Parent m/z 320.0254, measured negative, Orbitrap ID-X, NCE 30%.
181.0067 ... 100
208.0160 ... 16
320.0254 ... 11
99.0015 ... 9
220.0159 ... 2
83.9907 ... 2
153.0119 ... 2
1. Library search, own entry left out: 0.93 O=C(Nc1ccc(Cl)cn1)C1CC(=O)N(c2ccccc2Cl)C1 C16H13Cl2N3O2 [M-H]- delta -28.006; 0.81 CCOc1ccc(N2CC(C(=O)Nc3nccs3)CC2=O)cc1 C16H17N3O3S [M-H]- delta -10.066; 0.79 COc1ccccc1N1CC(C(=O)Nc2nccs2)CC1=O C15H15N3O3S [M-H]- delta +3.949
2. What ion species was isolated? [M-H]-
3. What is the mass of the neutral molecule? 321.0339
4. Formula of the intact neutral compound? C14H12ClN3O2S
5. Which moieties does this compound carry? amide; lactam; benzene ring; thiazole; aryl chloride
6. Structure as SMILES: O=C(Nc1nccs1)C1CC(=O)N(c2cccc(Cl)c2)C1
